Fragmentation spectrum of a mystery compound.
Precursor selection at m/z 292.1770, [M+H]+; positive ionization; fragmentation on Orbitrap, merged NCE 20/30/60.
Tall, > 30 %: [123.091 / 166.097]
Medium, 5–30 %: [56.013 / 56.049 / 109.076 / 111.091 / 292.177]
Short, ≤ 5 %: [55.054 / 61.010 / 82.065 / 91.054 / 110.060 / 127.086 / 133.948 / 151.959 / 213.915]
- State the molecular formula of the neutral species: C14H21N5O2
- Translate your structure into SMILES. CCc1onc(C)c1NC(=O)NCc1c(C)nn(C)c1C
